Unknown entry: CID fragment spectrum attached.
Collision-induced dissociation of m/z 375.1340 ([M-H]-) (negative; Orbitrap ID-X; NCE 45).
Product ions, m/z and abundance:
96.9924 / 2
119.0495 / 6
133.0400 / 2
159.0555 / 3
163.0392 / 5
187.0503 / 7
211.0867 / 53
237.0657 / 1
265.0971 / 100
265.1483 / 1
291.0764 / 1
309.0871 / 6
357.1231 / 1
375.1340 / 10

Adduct [M-H]- -> M = 375.1340 + 1.0073 = 376.1413 Da
Considering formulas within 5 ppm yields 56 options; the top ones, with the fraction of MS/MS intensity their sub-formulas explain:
C16H21N6O3P 0.0 ppm, 96%
C12H18F2N8O4 -1.7 ppm, 99%
C22H20N2O4 -2.7 ppm, 99%
C13H22FN6O4P -3.0 ppm, 99%
Result: C22H20N2O4 (-2.7 ppm, RDBE 14). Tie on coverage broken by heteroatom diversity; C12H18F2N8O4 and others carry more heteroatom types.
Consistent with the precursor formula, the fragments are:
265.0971 C16H13N2O2-, loss of C6H6O2
211.0867 C13H11N2O-, loss of C9H8O3
163.0392 C9H7O3-, loss of C13H12N2O
159.0555 C9H7N2O-, loss of C13H12O3
119.0495 C8H7O-, loss of C14H12N2O3
Fragment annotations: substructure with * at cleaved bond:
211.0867 *Nc1cccc(NC(=O)c2ccccc2)c1
163.0392 *C(=O)C1C2CC3OC(=O)C1C3C2
These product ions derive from C(=O)(Nc1cccc(NC(=O)c2ccccc2)c1)C1C2CC3OC(=O)C1C3C2, molecular formula C22H20N2O4.
